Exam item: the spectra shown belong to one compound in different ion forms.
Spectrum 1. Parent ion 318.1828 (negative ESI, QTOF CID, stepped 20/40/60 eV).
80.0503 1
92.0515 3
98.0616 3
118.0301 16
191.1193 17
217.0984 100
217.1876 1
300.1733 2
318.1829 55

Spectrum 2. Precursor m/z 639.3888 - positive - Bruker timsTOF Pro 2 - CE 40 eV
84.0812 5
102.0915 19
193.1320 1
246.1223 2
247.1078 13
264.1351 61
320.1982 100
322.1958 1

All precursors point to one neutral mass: 319.1901 from 318.1828 as [M-H]-; 319.1908 from 639.3888 as [2M+H]+.
Question: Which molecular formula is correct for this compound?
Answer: C17H25N3O3
Question: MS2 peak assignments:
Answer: from the [2M+H]+ precursor, 320.1982 C17H26N3O3+, 264.1351 C13H18N3O3+, 247.1078 C13H15N2O3+, 102.0915 C5H12NO+, 84.0812 C5H10N+
Question: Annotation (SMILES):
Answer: CC(C)(C)NC(=O)c1cccc(NC(=O)N2CCCC(O)C2)c1
